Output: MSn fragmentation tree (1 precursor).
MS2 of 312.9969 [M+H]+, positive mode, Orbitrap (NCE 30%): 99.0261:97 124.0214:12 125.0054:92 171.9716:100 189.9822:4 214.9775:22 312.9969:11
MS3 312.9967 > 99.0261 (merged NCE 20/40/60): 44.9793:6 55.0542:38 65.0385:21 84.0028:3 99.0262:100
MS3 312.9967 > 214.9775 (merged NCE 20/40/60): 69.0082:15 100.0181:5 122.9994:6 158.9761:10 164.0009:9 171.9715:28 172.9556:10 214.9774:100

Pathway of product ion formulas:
C13H11Cl2N2OS+ -(C8H4Cl2N2O)-> C5H7S+
C13H11Cl2N2OS+ -(C5H6S)-> C8H5Cl2N2O+
1. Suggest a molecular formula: C13H10Cl2N2OS
2. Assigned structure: Cc1ccsc1C(=O)NN=Cc1c(Cl)cccc1Cl
